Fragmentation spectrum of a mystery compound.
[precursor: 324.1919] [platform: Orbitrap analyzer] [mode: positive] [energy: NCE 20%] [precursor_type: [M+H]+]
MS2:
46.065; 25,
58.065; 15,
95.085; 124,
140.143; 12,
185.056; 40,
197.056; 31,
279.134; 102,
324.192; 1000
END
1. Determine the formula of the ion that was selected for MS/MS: C16H26N3O4+
2. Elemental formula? C16H25N3O4
3. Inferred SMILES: C1CCC(CNC(=O)c2cc(C(=O)OCC)no2)(CN(C)C)C1
